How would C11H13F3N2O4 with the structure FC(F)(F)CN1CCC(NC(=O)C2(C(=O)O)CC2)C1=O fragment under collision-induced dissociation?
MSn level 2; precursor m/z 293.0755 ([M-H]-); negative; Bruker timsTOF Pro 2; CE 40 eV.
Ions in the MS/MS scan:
m/z 110.0612,100[C6H8NO-]  123.0327,22[C6H5NO2-]  138.0562,18[C7H8NO2-]  229.0793,15[C10H11F2N2O2-]  83.0502,15[C5H7O-]  124.0406,12[C6H6NO2-]  122.0255,8  189.0677,8  165.0832,6  136.0407,6[C7H6NO2-]  86.0407,4[C4H5FN-]  162.0562,4[C9H8NO2-].
